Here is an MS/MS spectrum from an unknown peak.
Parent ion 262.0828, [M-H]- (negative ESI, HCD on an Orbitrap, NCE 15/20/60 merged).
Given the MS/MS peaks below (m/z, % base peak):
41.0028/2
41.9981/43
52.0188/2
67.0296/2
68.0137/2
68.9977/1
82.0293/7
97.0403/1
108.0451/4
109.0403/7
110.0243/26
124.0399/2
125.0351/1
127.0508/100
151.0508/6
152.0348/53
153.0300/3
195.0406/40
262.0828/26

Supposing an [M-H]- ion, M works out to 262.0828 + 1.0073 = 263.0901 Da.
Even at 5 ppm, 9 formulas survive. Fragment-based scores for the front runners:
C10H15F2N3OS -1.2 ppm, 55%
C7H14ClN7O2 +1.2 ppm, 68%
C12H13N3O4 -2.0 ppm, 100%
Fragment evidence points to C12H13N3O4; deviation -2.0 ppm, 8 rings plus double bonds.
Which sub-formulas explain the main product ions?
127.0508 C5H7N2O2-, loss of C7H5NO2
110.0243 C5H4NO2-, loss of C7H8N2O2
109.0403 C5H5N2O-, loss of C7H7NO3
82.0293 C4H4NO-, loss of C8H8N2O3
41.9981 CNO-, loss of C11H12N2O3; cyanate
Fragments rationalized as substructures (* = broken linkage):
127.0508 *NC1CCC(=O)NC1=O
110.0243 *C1CCC(=O)NC1=O
The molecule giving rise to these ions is O=C1CCC(NC(=O)c2conc2C2CC2)C(=O)N1 (C12H13N3O4).
